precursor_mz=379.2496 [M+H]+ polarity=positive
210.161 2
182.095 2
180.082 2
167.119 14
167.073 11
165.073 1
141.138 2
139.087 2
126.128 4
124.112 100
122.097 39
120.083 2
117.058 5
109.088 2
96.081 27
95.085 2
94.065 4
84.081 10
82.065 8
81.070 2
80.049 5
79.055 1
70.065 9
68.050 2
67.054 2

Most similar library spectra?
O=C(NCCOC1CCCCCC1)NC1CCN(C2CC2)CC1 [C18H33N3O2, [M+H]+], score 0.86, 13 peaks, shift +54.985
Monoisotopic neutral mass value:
378.2420
Formula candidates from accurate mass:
C23H30N4O (+1.0 ppm), C20H31FN4O2 (-2.1 ppm), C18H36FN2O3P (-6.4 ppm), C12H30N10O4 (-7.5 ppm), C23H35FOS (+8.1 ppm); 29 CHNOPSFCl formulas within 10 ppm
What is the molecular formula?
C23H30N4O
Motif-indicating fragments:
84.081 = tetrahydropyridinium (piperidine type)
Best-matching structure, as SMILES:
O=C(CN1CC=C(c2c[nH]c3ccccc23)CC1)NC1CCN(C2CC2)CC1
Which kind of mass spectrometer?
Bruker timsTOF Pro 2
CE:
60 eV
Collision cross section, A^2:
206.1
